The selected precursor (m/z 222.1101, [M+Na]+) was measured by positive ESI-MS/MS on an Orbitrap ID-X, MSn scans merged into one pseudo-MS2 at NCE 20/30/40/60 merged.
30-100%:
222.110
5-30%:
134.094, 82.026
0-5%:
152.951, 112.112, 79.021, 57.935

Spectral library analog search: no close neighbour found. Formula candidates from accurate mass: C10H17NO3 (+0.2 ppm). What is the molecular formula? C10H17NO3. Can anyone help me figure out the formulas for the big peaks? 134.094 C7H13NNa+; 82.026 C2H5NNaO+. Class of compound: Carboxylic acids and derivatives. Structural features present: carboxylic acid, amide. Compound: 1-acetamido-4-methylcyclohexane-1-carboxylic acid. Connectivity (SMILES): CC(=O)NC1(C(=O)O)CCC(C)CC1.
